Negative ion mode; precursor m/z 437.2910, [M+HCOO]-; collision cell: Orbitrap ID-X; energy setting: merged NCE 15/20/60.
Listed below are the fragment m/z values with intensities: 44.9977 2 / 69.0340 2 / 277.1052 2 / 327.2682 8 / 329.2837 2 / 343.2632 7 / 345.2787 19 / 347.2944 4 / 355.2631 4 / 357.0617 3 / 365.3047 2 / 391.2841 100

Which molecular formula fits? C24H40O4
Substance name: Deoxycholic acid
Which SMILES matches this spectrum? CC(CCC(=O)O)C1CCC2C3CCC4CC(O)CCC4(C)C3CC(O)C12C
Family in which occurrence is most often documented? Hominidae
